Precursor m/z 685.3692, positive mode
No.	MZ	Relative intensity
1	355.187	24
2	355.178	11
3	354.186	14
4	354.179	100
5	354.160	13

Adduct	[2M+Na]+
Formula	C18H25N3O3
Instrument	Bruker timsTOF Pro 2
Collision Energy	40 eV
Ccs	256.6
